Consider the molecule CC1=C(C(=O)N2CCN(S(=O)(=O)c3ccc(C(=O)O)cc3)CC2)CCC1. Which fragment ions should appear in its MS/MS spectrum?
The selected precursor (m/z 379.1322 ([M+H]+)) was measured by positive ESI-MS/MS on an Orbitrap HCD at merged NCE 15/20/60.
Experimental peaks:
major [>30%] at m/z 109.0645 [C7H9O+].
moderate [5-30%] at m/z 81.0696 [C6H9+], 79.0540 [C6H7+].
minor [<5%] at m/z 379.1322 [C18H23N2O5S+], 53.0384 [C4H5+].
